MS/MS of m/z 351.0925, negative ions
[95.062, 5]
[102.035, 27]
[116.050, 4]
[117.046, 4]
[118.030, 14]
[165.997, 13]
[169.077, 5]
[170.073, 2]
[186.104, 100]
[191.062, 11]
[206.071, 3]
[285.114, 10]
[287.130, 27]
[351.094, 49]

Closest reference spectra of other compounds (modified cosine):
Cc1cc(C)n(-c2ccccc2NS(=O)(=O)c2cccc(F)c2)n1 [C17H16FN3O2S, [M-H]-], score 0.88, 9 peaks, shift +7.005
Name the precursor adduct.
[M-H]-
Which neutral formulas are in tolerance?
C18H16N4O2S (+1.1 ppm), C10H15ClF2N8O2 (+6.6 ppm), C16H15F3N4S (+8.0 ppm); 111 CHNOPSFCl formulas within 10 ppm
From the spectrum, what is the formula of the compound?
C18H16N4O2S
Which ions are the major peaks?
186.104 C11H12N3-, 165.997 C7H4NO2S-, 102.035 C7H4N-, 95.062 C5H7N2-
SMILES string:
Cc1cc(C)n(-c2ccccc2NS(=O)(=O)c2cccc(C#N)c2)n1
What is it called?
3-cyano-N-[2-(3,5-dimethyl-1H-pyrazol-1-yl)phenyl]benzene-1-sulfonamide
Instrument:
Bruker timsTOF Pro 2
Collision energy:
40 eV
Collision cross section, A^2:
179.2
